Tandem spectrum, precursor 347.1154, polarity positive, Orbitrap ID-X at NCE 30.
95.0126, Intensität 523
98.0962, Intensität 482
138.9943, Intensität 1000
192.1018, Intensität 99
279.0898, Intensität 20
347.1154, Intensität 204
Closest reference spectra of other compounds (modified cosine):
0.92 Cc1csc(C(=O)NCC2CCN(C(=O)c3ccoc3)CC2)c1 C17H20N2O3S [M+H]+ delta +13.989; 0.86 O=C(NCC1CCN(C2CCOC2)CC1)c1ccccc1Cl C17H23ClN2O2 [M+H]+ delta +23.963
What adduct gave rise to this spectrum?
[M+H]+
Molecule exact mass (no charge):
346.1084
Q: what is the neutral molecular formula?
C18H19ClN2O3
Identify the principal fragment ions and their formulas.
138.9943 C7H4ClO+; 98.0962 C6H12N+; 95.0126 C5H3O2+
Output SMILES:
O=C(NCC1CCN(C(=O)c2ccoc2)CC1)c1ccccc1Cl
